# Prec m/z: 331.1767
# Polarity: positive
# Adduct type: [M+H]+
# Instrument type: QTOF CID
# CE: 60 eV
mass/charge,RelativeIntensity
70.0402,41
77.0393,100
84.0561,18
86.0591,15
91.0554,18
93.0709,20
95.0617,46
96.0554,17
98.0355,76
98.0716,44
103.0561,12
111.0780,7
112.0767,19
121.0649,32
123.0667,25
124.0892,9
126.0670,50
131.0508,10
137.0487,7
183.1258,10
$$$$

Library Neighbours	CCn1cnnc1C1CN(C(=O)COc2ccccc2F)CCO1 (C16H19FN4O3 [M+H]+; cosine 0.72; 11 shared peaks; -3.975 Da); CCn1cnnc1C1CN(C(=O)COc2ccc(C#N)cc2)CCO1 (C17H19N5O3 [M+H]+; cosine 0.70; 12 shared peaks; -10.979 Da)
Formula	C17H22N4O3
Diagnostic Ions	77.0393 = phenyl
Smiles	CCn1cnnc1C1CN(C(=O)C(C)Oc2ccccc2)CCO1
